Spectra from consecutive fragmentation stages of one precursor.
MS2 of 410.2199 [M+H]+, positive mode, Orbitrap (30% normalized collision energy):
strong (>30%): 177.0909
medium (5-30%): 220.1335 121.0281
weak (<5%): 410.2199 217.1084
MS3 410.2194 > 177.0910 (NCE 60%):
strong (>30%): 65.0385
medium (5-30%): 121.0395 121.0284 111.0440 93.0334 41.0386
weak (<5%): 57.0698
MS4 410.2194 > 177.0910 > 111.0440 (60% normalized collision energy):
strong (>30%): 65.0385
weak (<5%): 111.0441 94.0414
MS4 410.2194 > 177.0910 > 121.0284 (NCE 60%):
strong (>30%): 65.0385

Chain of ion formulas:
C22H28N5O3+ -(C11H15N5O)-> C11H13O2+ -(C4H8)-> C7H5O2+
Formula	C22H27N5O3
Smiles	CCCCOc1ccc(C(=O)NCCn2nc(-n3nc(C)cc3C)ccc2=O)cc1
